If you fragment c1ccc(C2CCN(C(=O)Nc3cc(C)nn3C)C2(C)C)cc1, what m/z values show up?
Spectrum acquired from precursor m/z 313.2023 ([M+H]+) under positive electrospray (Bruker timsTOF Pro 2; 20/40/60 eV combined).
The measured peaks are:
(313.203, 119) C18H25N4O+
(176.144, 213) C12H18N+
(160.114, 43) C11H14N+
(159.117, 47) C12H15+
(138.067, 1000) C6H8N3O+
(131.086, 23) C10H11+
(117.070, 148) C9H9+
(115.055, 38) C9H7+
(110.072, 36) C5H8N3+
(91.055, 46) C7H7+
Collision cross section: 182.1
